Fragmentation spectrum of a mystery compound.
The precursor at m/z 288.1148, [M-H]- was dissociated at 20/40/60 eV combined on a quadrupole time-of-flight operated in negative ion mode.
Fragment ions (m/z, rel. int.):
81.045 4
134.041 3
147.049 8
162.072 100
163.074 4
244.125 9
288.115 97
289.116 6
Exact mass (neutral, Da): 289.1227
Give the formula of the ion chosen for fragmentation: C15H15FN3O2-
What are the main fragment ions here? 244.125 C14H15FN3-, 162.072 C10H9FN-, 147.049 C9H6FN-
Peak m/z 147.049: C9H6FN-
Observed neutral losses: CO2 (carbon dioxide) to 244.125
Based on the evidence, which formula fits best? C15H16FN3O2
Q: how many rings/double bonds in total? 9
What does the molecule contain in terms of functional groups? carboxylic acid; aniline nitrogen; benzene ring; imidazole; aryl fluoride
Elucidated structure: Cn1ccnc1CN1CC(C(=O)O)Cc2cc(F)ccc21
